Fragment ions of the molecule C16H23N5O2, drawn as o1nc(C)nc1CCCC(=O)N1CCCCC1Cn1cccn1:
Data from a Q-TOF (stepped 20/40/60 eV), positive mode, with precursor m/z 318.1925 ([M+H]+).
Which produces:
318.1922/4 C16H24N5O2+|250.1557/100 C13H20N3O2+|153.0664/3 C7H9N2O2+|152.1076/96 C9H14NO+|98.0965/29 C6H12N+
Collision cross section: 168.0
